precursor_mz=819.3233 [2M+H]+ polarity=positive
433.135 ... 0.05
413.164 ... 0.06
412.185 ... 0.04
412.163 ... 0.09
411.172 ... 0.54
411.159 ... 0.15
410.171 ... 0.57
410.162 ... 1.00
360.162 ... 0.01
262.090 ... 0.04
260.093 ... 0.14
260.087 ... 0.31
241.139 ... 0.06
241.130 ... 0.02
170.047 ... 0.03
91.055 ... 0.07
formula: C21H23N5O2S
rdbe: 13
smiles: CC(=O)Nc1ccc(NC(=O)C(C)Sc2nnc(C)n2Cc2ccccc2)cc1
instrument: Bruker timsTOF Pro 2
collision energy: 40 eV
ccs: 281.0
